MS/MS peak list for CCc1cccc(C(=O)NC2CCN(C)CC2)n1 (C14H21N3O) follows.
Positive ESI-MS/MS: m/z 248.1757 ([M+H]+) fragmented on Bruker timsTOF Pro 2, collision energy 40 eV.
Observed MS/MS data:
70.0660 22 C4H8N+
77.0393 2 C6H5+
79.0549 8 C6H7+
83.0736 3 C5H9N+
96.0816 10 C6H10N+
98.0970 100 C6H12N+
106.0656 22 C7H8N+
133.0765 9 C8H9N2+
134.0603 3 C8H8NO+
141.1027 2 C7H13N2O+
